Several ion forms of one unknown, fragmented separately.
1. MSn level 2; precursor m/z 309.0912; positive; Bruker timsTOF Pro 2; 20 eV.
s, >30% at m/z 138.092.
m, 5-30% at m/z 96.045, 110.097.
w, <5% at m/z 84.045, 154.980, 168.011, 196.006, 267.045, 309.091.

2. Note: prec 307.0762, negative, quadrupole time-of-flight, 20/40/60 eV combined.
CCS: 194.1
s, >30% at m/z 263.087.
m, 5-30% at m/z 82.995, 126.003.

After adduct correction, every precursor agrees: 308.0839 from 309.0912 as [M+H]+, 308.0835 from 307.0762 as [M-H]-.
formula: C14H16N2O4S
fragments: from the [M+H]+ precursor, 196.006 C8H6NO3S+, 154.980 C6H3O3S+, 138.092 C8H12NO+, 110.097 C7H12N+, 96.045 C5H6NO+
smiles: CC1CC1N1CC(NC(=O)c2ccc(C(=O)O)s2)CC1=O
